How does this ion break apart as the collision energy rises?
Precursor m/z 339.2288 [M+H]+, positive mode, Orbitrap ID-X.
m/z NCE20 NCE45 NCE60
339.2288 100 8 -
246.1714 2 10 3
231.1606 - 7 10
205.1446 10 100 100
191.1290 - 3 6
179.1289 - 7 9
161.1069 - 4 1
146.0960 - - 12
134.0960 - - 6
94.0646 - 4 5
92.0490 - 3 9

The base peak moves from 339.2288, C19H27N6+, at the lowest energy to 205.1446, C11H17N4+, at the highest.
Can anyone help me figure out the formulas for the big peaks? 231.1606 C13H19N4+; 205.1446 C11H17N4+; 146.0960 C10H12N+. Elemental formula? C19H26N6. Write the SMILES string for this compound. Cc1cc(N2CCCC2)nc(N2CCN(Cc3cccnc3)CC2)n1.
